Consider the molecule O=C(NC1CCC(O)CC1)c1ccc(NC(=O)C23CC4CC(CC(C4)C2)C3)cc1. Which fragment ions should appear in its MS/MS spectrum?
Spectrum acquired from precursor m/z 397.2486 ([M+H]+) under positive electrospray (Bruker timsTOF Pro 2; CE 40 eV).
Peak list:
81.070 (5, C6H9+), 121.029 (3), 135.118 (28, C10H15+), 138.055 (3), 256.170 (13, C17H22NO+), 282.149 (31, C18H20NO2+), 299.176 (100, C18H23N2O2+), 379.237 (4, C24H31N2O2+), 397.250 (33, C24H33N2O3+)
Ion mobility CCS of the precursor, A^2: 217.0
